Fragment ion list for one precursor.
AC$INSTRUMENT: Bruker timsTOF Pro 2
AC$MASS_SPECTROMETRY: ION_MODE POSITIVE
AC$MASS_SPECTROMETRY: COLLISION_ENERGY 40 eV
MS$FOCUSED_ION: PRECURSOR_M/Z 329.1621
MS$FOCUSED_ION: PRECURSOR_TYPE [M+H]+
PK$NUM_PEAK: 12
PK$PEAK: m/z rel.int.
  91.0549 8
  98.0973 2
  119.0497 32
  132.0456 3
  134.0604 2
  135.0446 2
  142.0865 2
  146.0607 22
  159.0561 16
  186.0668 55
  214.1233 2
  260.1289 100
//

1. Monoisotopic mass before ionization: 328.1535
2. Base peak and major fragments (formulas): 260.1289 C15H18NO3+; 186.0668 C10H8N3O+; 146.0607 C9H8NO+; 132.0456 C8H6NO+; 119.0497 C8H7O+; 91.0549 C7H7+
3. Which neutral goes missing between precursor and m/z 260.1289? C2H3N3
4. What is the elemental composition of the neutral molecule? C17H20N4O3
5. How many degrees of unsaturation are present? 10
6. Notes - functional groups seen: carboxylic acid; amide; benzene ring; piperidine
7. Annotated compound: 3-methyl-1-{2-[(1H-1,2,4-triazol-1-yl)methyl]benzoyl}piperidine-3-carboxylic acid
8. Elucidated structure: CC1(C(=O)O)CCCN(C(=O)c2ccccc2Cn2cncn2)C1
